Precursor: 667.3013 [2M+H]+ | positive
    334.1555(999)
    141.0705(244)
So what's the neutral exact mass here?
333.1477
Top-ranked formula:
C20H19N3O2
Which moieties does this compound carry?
amide, urea, benzene ring
Structure, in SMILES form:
NC(=O)c1cccc(CNC(=O)NCc2ccc3ccccc3c2)c1
Compound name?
3-[({[(naphthalen-2-yl)methyl]carbamoyl}amino)methyl]benzamide
Instrument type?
Bruker timsTOF Pro 2
CE:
20 eV
Collision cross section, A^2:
240.0
